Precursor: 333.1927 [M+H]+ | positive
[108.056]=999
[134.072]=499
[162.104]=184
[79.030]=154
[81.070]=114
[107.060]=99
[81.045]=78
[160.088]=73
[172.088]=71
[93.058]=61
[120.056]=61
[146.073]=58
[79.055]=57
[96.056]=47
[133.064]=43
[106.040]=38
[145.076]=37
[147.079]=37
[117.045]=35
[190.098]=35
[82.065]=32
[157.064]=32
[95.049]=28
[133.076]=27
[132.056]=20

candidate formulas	C17H24N4O3 (+1.8 ppm), C17H32O2S2 (+3.2 ppm), C16H28O7 (+5.8 ppm), C15H23F3N4O (+9.1 ppm); 26 CHNOPSFCl formulas within 10 ppm
formula	C17H24N4O3
fragments	162.104 C9H12N3+; 134.072 C7H8N3+; 108.056 C5H6N3+; 81.070 C6H9+; 79.030 C4H3N2+
smiles	OC(=O)C1CCCC(NC(=O)C2CCN(c3cnccn3)CC2)C1
instrument	Bruker timsTOF Pro 2
collision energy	60 eV
ccs	180.1
